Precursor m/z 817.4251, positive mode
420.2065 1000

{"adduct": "[2M+Na]+", "neutral_mass": "397.2166", "formula": "C23H28FN3O2", "instrument": "Bruker timsTOF Pro 2", "collision_energy": "40 eV", "ccs": "275.6"}
